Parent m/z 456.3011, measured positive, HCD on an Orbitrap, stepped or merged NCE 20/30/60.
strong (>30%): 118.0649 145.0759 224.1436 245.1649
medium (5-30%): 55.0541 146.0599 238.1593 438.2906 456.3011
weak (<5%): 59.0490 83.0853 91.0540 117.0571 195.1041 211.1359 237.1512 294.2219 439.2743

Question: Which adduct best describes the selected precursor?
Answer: [M+H]+
Question: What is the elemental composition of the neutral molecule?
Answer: C30H37N3O
Question: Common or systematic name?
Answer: (1R,2R)-2-PCCA
Question: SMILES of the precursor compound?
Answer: CCCc1ccc(-c2ccc(N(CC(N)C(C)CC)C(=O)C3CC3c3ccccn3)cc2)cc1
